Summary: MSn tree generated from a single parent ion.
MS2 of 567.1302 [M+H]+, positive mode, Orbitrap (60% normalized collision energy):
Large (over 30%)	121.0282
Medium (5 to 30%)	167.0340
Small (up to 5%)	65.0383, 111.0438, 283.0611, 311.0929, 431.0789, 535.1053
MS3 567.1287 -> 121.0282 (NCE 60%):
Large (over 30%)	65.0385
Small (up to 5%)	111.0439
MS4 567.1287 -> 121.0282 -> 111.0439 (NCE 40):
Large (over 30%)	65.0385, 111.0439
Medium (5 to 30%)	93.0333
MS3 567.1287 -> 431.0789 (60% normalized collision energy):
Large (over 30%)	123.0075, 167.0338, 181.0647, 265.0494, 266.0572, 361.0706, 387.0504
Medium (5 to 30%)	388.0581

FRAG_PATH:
C32H23O10+ -(C8H8O2)-> C24H15O8+
Question: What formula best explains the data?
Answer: C32H22O10
Question: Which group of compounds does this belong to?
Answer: Flavonoids / Biflavonoids and polyflavonoids
Question: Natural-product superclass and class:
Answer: Shikimates and Phenylpropanoids / Flavonoids
Question: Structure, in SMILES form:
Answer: COc1cc(O)c2c(=O)cc(-c3ccc(OC)c(-c4c(O)cc(O)c5c(=O)cc(-c6ccc(O)cc6)oc45)c3)oc2c1
Question: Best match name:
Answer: Ginkgetin
